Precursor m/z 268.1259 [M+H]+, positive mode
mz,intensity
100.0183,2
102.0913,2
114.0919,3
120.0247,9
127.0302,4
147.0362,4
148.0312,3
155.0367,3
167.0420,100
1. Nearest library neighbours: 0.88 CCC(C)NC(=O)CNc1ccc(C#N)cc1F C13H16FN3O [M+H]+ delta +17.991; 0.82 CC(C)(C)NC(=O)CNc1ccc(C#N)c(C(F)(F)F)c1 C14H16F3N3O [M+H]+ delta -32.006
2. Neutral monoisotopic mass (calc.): 267.1183
3. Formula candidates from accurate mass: C8H21N5OS2 (-0.5 ppm), C13H15F2N3O (+1.1 ppm), C13H18FN3S (-7.2 ppm); 14 CHNOPSFCl formulas within 10 ppm
4. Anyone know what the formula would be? C13H15F2N3O
5. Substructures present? amide; aniline nitrogen; nitrile; benzene ring; aryl fluoride
6. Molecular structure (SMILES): CCCNC(=O)CCNc1c(F)cc(C#N)cc1F
7. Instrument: Bruker timsTOF Pro 2
8. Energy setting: 40 eV
9. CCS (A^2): 163.9
